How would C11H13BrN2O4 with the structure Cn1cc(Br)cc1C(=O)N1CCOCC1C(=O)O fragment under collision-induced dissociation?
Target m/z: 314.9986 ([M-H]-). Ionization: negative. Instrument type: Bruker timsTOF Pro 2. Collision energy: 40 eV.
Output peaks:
strong (>30%): 157.961 [C5H5BrN-]
medium (5-30%): 201.951 78.918 [Br-]
CCS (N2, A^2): 162.4
